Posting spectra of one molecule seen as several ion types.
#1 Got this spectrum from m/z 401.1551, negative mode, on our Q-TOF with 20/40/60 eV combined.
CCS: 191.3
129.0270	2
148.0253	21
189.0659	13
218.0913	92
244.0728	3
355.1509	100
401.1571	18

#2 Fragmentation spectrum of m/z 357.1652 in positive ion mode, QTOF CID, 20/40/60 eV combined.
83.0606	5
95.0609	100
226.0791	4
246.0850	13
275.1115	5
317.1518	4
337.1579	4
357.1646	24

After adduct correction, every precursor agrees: 356.1569 from 401.1551 as [M+HCOO]-, 356.1579 from 357.1652 as [M+H]+.
Which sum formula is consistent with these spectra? C15H19F3N6O
Peak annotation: from the [M+H]+ precursor, 337.1579 C15H19F2N6O+, 275.1115 C11H14F3N4O+, 246.0850 C10H11F3N3O+, 95.0609 C5H7N2+, 83.0606 C4H7N2+
Putative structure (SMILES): Cn1cc(CNC(=O)NCC2CCc3nc(C(F)(F)F)cn3C2)cn1
